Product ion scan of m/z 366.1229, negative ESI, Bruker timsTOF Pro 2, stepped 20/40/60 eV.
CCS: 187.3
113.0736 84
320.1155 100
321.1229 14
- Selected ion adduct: [M+HCOO]-
- Neutral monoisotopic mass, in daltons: 321.1244
- Molecular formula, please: C16H20ClN3O2
- MS2 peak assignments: 321.1229 C16H20ClN3O2-; 320.1155 C16H19ClN3O2-
- Predicted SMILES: O=C1CCN(C(=O)NC(c2ccc(Cl)cc2)C2CC2)CCN1
